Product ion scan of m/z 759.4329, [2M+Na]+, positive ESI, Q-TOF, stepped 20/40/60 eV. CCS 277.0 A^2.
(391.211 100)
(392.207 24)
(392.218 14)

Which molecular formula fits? C21H28N4O2
